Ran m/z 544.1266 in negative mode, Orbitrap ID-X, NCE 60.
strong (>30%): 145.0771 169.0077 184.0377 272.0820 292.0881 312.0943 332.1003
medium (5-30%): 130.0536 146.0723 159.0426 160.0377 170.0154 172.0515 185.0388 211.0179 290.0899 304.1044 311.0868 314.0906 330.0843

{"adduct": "[M-H]-", "neutral_mass": "545.1345", "precursor_ion": "C25H21F3N5O4S-", "fragments": "211.0179 C8H7N2O3S-, 185.0388 C7H9N2O2S-, 169.0077 C6H5N2O2S-", "formula": "C25H22F3N5O4S", "rdbe": "16", "class": "Pyrazolylpyridines", "groups": "amide, benzene ring, pyridine, pyrazole, trifluoromethyl", "smiles": "Cc1c(-c2ccnn2C)cc(C(=O)NCc2ccc(S(C)(=O)=O)cn2)c(=O)n1-c1cccc(C(F)(F)F)c1"}
